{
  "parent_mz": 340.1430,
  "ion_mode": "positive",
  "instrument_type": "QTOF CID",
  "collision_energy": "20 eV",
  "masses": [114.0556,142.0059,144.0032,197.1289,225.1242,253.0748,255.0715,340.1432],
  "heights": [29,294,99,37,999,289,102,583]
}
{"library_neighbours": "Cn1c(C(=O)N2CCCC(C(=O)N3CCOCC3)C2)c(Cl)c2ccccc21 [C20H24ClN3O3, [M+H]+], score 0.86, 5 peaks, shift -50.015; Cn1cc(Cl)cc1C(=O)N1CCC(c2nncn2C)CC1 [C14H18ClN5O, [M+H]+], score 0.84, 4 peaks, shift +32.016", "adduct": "[M+H]+", "neutral_mass": "339.1350", "candidate_formulas": "C16H22ClN3O3 (+2.2 ppm), C11H22ClF4N3O2 (+6.1 ppm), C10H20F2N7O2P (-7.9 ppm); 51 CHNOPSFCl formulas within 10 ppm", "formula": "C16H22ClN3O3", "precursor_ion": "C16H23ClN3O3+", "groups": "amide, piperidine, morpholine, aryl chloride", "smiles": "Cn1cc(Cl)cc1C(=O)N1CCCC(C(=O)N2CCOCC2)C1", "name": "4-[1-(4-chloro-1-methyl-1H-pyrrole-2-carbonyl)piperidine-3-carbonyl]morpholine"}
